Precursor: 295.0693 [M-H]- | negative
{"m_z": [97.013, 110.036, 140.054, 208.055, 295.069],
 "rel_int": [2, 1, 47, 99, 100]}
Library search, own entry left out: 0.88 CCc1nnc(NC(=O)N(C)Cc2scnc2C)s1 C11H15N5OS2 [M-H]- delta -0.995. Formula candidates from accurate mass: C12H16N4OS2 (+0.1 ppm), C11H20O5S2 (+4.6 ppm), C9H9FN8O3 (-5.4 ppm), C10H15F2N2O4P (+9.5 ppm); 52 CHNOPSFCl formulas within 10 ppm. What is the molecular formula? C12H16N4OS2. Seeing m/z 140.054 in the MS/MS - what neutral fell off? C5H5N3OS. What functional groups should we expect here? urea, thiophene. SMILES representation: CCc1nnc(NC(=O)N(C)Cc2ccc(C)s2)s1. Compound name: 3-(5-ethyl-1,3,4-thiadiazol-2-yl)-1-methyl-1-[(5-methylthiophen-2-yl)methyl]urea. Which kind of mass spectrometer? Bruker timsTOF Pro 2. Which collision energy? 20/40/60 eV combined. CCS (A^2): 250.8.
